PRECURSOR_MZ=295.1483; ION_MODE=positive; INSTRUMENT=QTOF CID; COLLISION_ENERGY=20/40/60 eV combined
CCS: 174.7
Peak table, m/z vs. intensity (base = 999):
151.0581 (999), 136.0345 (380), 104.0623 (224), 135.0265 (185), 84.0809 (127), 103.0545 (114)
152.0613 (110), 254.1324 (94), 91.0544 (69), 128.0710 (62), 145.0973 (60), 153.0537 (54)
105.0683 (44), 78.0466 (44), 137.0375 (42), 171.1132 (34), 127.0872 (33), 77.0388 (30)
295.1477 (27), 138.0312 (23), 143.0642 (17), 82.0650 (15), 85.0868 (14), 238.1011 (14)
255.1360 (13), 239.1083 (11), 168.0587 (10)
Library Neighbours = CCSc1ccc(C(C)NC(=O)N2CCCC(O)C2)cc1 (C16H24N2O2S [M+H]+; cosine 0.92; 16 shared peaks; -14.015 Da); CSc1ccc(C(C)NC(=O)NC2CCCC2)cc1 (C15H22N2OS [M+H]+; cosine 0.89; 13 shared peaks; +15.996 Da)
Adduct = [M+H]+
Candidate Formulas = C15H22N2O2S (+2.8 ppm), C14H27ClO2S (-3.4 ppm), C16H23O3P (+8.6 ppm), C12H26N2O2S2 (-8.7 ppm); 24 CHNOPSFCl formulas within 10 ppm
Formula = C15H22N2O2S
Fragments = 151.0581 C9H11S+, 136.0345 C8H8S+, 135.0265 C8H7S+, 128.0710 C6H10NO2+, 104.0623 C8H8+, 103.0545 C8H7+, 91.0544 C7H7+, 84.0809 C5H10N+
Groups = alcohol, urea, thioether, benzene ring, pyrrolidine
Smiles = CSc1ccc(C(C)NC(=O)N2CCC(C)(O)C2)cc1
